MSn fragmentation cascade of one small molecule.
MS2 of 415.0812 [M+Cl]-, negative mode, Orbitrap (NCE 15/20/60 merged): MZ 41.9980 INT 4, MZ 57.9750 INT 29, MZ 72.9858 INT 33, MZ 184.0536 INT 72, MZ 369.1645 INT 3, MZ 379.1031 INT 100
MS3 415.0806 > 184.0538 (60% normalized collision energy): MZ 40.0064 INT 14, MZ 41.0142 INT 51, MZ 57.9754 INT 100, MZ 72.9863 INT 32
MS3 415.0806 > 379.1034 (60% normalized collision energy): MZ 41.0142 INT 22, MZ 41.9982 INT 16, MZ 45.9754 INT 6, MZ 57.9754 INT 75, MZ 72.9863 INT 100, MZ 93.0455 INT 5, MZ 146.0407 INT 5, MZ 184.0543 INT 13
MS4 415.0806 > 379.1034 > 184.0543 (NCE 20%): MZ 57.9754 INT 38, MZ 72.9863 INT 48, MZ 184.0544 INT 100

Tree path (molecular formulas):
C17H18ClF2N4O2S- -(ClH)-> C17H17F2N4O2S- -(C10H7F2NO)-> C7H10N3OS-
Formula: C17H18F2N4O2S
Smiles: O=C(Nc1nnc(C2CCOCC2)s1)NC1CC1c1c(F)cccc1F
